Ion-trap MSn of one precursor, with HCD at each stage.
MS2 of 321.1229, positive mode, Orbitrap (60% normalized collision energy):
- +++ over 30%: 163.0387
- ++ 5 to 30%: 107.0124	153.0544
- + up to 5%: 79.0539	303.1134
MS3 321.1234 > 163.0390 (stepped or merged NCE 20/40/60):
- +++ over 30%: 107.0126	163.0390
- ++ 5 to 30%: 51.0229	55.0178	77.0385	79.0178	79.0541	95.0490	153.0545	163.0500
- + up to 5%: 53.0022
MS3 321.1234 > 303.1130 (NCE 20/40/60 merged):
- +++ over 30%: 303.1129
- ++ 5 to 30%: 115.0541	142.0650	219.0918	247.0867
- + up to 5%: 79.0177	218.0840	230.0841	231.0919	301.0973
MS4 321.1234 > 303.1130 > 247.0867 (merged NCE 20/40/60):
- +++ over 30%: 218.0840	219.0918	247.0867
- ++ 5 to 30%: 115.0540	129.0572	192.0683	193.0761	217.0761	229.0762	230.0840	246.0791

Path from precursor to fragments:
C19H17N2O3+ -(C10H10N2)-> C9H7O3+
C19H17N2O3+ -(H2O)-> C19H15N2O2+ -(C3H4O)-> C16H11N2O+
{"adduct": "[M+H]+", "formula": "C19H16N2O3", "name": "N-(2-methylquinolin-8-yl)-2,3-dihydro-1,4-benzodioxine-6-carboxamide", "smiles": "Cc1ccc2cccc(NC(=O)c3ccc4c(c3)OCCO4)c2n1"}
